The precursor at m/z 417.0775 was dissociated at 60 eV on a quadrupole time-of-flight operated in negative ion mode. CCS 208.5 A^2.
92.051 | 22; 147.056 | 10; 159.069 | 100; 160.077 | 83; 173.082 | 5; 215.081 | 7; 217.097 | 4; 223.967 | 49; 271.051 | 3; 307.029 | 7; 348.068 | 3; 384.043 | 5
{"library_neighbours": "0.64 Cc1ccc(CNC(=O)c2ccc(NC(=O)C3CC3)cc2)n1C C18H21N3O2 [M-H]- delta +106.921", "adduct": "[M-H]-", "candidate_formulas": "C21H20Cl2N2O3 (-0.8 ppm), C12H18N8O5S2 (+1.5 ppm), C12H19FN2O13 (-5.6 ppm), C13H22F3N4O2PS2 (-6.2 ppm), C15H20ClN4O6P (+9.3 ppm); 272 CHNOPSFCl formulas within 10 ppm", "formula": "C21H20Cl2N2O3", "fragments": "223.967 C10H4Cl2NO-; 215.081 C12H11N2O2-; 160.077 C10H10NO-; 147.056 C8H7N2O-; 92.051 C6H6N-", "groups": "amide; alcohol; benzene ring; aryl chloride", "smiles": "O=C(c1ccc(NC(=O)C2CC2)cc1)N(C)C1c2cc(Cl)cc(Cl)c2CC1O"}
